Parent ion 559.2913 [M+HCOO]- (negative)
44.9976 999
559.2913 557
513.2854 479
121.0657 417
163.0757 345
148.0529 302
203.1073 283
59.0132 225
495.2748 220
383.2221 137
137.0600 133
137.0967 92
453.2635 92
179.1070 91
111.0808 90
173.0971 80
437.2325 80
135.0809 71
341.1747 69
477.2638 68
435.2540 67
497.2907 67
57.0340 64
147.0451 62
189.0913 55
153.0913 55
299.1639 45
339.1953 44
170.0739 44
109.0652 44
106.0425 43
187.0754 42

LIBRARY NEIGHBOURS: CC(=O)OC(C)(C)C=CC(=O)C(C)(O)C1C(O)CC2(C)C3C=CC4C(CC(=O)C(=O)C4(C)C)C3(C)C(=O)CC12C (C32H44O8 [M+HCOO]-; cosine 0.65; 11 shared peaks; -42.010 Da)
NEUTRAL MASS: 514.2931
CANDIDATE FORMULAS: C30H42O7 (+0.1 ppm), C31H41ClF2N2 (+0.9 ppm), C27H34N10O (+2.7 ppm), C26H41F3N4OS (-4.3 ppm), C25H44Cl2N6O (-4.4 ppm); 88 CHNOPSFCl formulas within 5 ppm
FORMULA: C30H42O7
NEUTRAL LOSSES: CH2O2 (formic acid from the adduct) to 513.2854
SMILES: C1(C(C)(O)C(=O)C=CC(C)(C)O)C(O)CC2(C)C3CC=C4C(C=C(O)C(=O)C4(C)C)C3(C)C(=O)CC12C
NAME: Cucurbitacin I
INSTRUMENT: Orbitrap ID-X, MSn scans merged into one pseudo-MS2
COLLISION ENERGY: merged NCE 20/30/40/60
